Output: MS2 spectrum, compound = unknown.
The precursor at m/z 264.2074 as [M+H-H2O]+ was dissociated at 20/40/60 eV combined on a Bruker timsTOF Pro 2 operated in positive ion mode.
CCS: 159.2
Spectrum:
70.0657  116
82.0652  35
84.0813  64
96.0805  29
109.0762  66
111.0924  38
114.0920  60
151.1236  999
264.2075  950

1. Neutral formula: C15H27N3O2
2. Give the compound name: N-cyclopropyl-2-{[(oxolan-2-yl)methyl]amino}-N-[(pyrrolidin-2-yl)methyl]acetamide
3. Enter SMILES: O=C(CNCC1CCCO1)N(CC1CCCN1)C1CC1
